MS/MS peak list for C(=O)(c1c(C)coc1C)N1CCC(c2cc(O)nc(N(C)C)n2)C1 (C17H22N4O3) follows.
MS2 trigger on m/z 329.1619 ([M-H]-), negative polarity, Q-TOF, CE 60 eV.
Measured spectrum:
164.083:100[C8H10N3O-] 207.125:26[C10H15N4O-] 178.097:12[C9H12N3O-] 205.111:6[C10H13N4O-] 133.040:4[C7H5N2O-] 135.055:3[C7H7N2O-] 176.082:2[C9H10N3O-] 165.078:2 121.040:2[C6H5N2O-] 134.035:2[C6H4N3O-] 190.099:2[C10H12N3O-]
